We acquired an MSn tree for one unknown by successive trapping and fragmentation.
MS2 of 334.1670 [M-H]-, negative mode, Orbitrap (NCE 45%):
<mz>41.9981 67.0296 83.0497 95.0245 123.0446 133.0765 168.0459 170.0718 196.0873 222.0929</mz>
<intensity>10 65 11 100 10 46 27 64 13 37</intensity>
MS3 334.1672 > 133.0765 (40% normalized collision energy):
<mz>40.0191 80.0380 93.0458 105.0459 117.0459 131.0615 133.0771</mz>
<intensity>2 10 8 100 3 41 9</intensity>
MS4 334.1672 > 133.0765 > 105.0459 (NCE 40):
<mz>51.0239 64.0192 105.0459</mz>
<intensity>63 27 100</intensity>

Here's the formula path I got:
C19H20N5O- -(C11H11N3O)-> C8H9N2- -(C2H4)-> C6H5N2-
FORMULA: C19H21N5O
SMILES: OC(c1ncc[nH]1)C1CCN(c2cnc(-c3ccccc3)cn2)CC1
